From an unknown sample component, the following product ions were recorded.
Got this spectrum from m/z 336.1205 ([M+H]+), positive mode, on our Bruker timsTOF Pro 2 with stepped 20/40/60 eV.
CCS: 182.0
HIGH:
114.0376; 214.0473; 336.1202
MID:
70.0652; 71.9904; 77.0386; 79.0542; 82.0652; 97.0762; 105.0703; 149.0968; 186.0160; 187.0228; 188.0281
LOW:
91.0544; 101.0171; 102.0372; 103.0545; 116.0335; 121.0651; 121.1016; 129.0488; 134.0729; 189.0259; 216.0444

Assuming [M+H]+, what neutral mass results? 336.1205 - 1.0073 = 335.1132 Da.
10 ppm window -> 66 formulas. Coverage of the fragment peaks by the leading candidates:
C13H22FN3O2S2 -1.6 ppm, 92%
C16H21N3OS2 +1.8 ppm, 97%
C14H23FNO3PS +3.6 ppm, 93%
Taking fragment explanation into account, C16H21N3OS2 ranks highest (+1.8 ppm; RDBE 8).
Explaining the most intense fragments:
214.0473 C8H12N3S2+, loss of C8H10O
186.0160 C6H8N3S2+, loss of C10H14O
149.0968 C10H13O+, loss of C6H9N3S2
105.0703 C8H9+, loss of C8H13N3OS2
79.0542 C6H7+, loss of C10H15N3OS2
77.0386 C6H5+, loss of C10H17N3OS2; phenyl
70.0652 C4H8N+, loss of C12H14N2OS2; pyrrolinium (proline/pyrrolidine immonium)
Cleaved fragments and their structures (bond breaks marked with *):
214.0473 *CCSc1nnc(N2CCCC2)s1
186.0160 *Sc1nnc(N2CCCC2)s1
149.0968 *CCOc1cc(C)ccc1C
105.0703 *c1cc(C)ccc1C
The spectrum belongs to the C16H21N3OS2 compound Cc1ccc(C)c(OCCSc2nnc(N3CCCC3)s2)c1.
